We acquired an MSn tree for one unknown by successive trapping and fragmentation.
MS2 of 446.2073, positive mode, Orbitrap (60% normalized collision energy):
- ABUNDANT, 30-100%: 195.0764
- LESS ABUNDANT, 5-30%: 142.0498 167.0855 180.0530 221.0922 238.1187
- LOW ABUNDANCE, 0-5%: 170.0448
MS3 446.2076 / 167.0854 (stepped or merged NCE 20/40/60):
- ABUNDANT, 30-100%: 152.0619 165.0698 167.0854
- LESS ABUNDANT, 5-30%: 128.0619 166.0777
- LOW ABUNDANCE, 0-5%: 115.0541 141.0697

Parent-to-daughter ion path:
C26H28N3O4+, minus C13H17N3O4 gives C13H11+
Adduct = [M+H]+
Formula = C26H27N3O4
Smiles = COc1cn2c(cc1=O)C(=O)N(CCNC(=O)CC(c1ccccc1)c1ccccc1)CC2
